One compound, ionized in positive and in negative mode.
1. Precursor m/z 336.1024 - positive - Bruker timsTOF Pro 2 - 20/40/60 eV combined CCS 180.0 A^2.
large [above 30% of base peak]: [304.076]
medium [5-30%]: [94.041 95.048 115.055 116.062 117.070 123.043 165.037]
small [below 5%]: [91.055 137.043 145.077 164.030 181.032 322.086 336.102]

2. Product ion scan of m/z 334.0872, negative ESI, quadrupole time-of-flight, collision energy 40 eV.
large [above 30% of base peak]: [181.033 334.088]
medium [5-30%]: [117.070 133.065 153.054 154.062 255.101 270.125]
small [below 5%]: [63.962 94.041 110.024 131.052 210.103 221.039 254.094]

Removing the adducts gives 335.0951 from 336.1024 as [M+H]+, 335.0945 from 334.0872 as [M-H]-.
Formula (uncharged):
C15H17N3O4S
Label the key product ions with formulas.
from the [M+H]+ precursor, 304.076 C14H14N3O3S+; 165.037 C9H9OS+; 117.070 C9H9+; 116.062 C9H8+; 115.055 C9H7+
Annotated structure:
COC(=O)c1cc(NS(=O)(=O)c2ccc3c(c2)CCC3)n(C)n1
